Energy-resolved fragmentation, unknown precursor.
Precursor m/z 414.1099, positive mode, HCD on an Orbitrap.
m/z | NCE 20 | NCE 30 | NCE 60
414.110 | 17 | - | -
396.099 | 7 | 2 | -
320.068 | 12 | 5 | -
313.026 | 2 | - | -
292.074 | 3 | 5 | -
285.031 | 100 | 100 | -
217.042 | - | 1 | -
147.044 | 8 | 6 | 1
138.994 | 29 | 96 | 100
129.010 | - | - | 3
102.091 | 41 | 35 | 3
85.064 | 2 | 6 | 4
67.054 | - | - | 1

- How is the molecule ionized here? [M+H]+
- Can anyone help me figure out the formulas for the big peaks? 320.068 C16H15ClNO4+, 285.031 C16H10ClO3+, 102.091 C5H12NO+
- Which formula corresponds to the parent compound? C22H20ClNO5
- Write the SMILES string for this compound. O=C1C(=O)N(CC2CCCO2)C(c2ccc(O)cc2)C1=C(O)c1ccc(Cl)cc1
